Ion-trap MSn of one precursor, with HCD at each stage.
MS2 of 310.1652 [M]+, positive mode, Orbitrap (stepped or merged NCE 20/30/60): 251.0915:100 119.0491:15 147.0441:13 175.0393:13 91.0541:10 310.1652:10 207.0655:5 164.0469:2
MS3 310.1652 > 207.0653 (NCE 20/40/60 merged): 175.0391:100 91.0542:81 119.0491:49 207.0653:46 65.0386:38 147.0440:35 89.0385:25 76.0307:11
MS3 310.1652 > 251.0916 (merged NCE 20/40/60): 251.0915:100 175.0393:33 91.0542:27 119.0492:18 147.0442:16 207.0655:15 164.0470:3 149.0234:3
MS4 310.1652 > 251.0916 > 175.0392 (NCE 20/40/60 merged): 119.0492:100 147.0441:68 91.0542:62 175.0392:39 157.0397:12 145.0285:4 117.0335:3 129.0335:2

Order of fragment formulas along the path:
C16H24NO5+ -(C5H13NO)-> C11H11O4+
C16H24NO5+ -(C3H9N)-> C13H15O5+ -(C3H8O2)-> C10H7O3+
Formula	C16H24NO5+
Class	Cinnamic acids and derivatives / Hydroxycinnamic acids and derivatives
Np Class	Shikimates and Phenylpropanoids / Phenylpropanoids (C6-C3) / Cinnamic acids and derivatives
Smiles	COc1cc(C=CC(=O)OCC[N+](C)(C)C)cc(OC)c1O
Name	sinapine iodide
